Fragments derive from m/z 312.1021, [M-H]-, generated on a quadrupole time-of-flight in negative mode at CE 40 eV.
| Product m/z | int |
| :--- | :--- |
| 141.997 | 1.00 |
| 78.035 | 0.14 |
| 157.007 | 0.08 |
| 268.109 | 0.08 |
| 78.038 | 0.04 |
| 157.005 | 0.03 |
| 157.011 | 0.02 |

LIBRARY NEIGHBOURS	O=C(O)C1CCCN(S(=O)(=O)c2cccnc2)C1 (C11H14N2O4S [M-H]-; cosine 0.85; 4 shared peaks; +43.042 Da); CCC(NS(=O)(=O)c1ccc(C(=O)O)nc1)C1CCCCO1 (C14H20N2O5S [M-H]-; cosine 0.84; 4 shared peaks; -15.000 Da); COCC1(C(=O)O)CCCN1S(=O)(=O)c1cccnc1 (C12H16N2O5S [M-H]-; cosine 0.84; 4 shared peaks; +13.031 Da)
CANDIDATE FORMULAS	C13H19N3O4S (-0.8 ppm), C13H25ClFNS2 (-2.3 ppm), C12H22F2NO2PS (+5.4 ppm), C9H15N9O2S (+7.8 ppm); 47 CHNOPSFCl formulas within 10 ppm
FORMULA	C13H19N3O4S
FRAGMENTS	157.007 C5H5N2O2S-, 141.997 C5H4NO2S-, 78.038 C2H8NS-, 78.035 C5H4N-
GROUPS	carboxylic acid; tertiary amine; sulfonamide; pyridine; piperazine
SMILES	CCC(C(=O)O)N1CCN(S(=O)(=O)c2cccnc2)CC1
